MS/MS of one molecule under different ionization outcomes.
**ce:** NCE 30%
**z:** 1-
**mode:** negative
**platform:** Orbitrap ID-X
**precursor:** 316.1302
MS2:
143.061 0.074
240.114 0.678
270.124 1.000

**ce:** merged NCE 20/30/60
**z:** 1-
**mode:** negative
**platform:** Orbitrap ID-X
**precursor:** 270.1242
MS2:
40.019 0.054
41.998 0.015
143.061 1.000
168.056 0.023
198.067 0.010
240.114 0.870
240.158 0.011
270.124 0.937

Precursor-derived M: 271.1320 from 316.1302 as [M+HCOO]-, 271.1315 from 270.1242 as [M-H]-.
Based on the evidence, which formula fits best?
C15H17N3O2
Can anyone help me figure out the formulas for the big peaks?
from the [M+HCOO]- precursor, 270.124 C15H16N3O2-, 240.114 C14H14N3O-, 143.061 C9H7N2-
Output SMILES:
CC1(CNC(=O)c2cnc(-c3ccccc3)[nH]2)COC1
